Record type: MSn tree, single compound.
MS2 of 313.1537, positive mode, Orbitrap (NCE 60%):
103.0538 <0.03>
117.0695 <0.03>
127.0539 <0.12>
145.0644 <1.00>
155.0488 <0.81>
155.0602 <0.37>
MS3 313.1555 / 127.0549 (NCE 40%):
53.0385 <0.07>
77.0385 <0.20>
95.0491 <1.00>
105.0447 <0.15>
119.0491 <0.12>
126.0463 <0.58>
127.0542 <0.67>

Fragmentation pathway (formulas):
C18H21N2O3+, minus C8H14N2O3 gives C10H7+
Adduct	[M+H]+
Formula	C18H20N2O3
Smiles	O=C(O)CCN1CCN(C(=O)c2cccc3ccccc23)CC1
